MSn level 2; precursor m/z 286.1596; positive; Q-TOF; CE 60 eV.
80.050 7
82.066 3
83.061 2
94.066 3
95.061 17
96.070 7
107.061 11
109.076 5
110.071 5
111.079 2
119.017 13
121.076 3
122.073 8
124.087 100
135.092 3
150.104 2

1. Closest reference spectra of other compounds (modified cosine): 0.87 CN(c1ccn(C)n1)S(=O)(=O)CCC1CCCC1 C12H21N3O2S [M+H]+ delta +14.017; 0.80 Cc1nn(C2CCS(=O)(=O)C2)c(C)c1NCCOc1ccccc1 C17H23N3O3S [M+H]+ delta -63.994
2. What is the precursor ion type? [M+H]+
3. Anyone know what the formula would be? C13H23N3O2S
4. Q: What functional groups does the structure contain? sulfone, pyrazole
5. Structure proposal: Cc1nn(C2CCS(=O)(=O)C2)c(C)c1NCC(C)C
